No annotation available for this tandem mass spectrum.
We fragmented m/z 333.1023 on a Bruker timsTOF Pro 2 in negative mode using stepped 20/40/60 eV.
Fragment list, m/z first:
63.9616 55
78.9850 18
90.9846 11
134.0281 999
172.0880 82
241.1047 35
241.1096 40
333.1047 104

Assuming [M-H]-, what neutral mass results? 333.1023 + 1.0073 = 334.1096 Da.
10 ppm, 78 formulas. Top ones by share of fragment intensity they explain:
C15H18N4O3S -1.2 ppm, 97%
C11H22F3N2O2PS +1.2 ppm, 100%
C8H24ClN6O2PS -3.5 ppm, 100%
C12H19FN4O4S -4.6 ppm, 100%
No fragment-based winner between C15H18N4O3S and C12H19FN4O4S; C15H18N4O3S is assigned (-1.2 ppm, RDBE 9).
Annotated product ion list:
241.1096 C13H13N4O-, loss of C2H4O2S
172.0880 C10H10N3-, loss of C5H7NO3S
134.0281 C4H8NO2S-, loss of C11H9N3O
63.9616 O2S-, loss of C15H17N4O
Structural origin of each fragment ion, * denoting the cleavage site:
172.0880 *Nc1cnn(-c2ccccc2)c1C
134.0281 *N1CCS(=O)(=O)CC1
Confirmed: Cc1c(NC(=O)N2CCS(=O)(=O)CC2)cnn1-c1ccccc1 (C15H18N4O3S).
